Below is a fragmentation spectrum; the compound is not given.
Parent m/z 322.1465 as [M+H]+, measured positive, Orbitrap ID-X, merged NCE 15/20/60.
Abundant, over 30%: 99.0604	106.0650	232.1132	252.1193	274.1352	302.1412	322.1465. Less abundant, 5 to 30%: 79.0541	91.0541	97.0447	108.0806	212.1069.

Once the [M+H]+ adduct is accounted for, M = 322.1465 - 1.0073 = 321.1392 Da.
Within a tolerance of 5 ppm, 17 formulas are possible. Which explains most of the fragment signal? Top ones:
C18H16FN5 +0.8 ppm, 96%
C15H25F2NS2 -1.3 ppm, 66%
C15H17F2N5O -2.8 ppm, 100%
C17H21ClFN3 -4.9 ppm, 73%
Annotation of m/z 212.1069 as C14H14NO+ requires C15H17F2N5O; C18H16FN5 cannot supply it.
With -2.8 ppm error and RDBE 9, C15H17F2N5O fits the fragments better than the alternatives.
Peak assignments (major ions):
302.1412 C15H17FN5O+, loss of hydrogen fluoride (FH)
252.1193 C14H16F2NO+, loss of CH2N4
232.1132 C14H15FNO+, loss of CH3FN4
212.1069 C14H14NO+, loss of CH4F2N4
108.0806 C7H10N+, loss of C8H8F2N4O
106.0650 C7H8N+, loss of C8H10F2N4O
99.0604 C6H8F+, loss of C9H10FN5O
97.0447 C6H6F+, loss of C9H12FN5O
79.0541 C6H7+, loss of C9H11F2N5O
Fragment-to-structure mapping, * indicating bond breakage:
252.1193 *Cc1cccc(NC(=O)C2CCCC(F)(F)C2)c1
108.0806 *Cc1cccc(N*)c1
106.0650 *Cc1cccc(N*)c1
79.0541 *c1cccc(*)c1
The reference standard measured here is 3,3-difluoro-N-{3-[(2H-1,2,3,4-tetrazol-5-yl)methyl]phenyl}cyclohexane-1-carboxamide, C15H17F2N5O, O=C(Nc1cccc(Cc2nn[nH]n2)c1)C1CCCC(F)(F)C1.
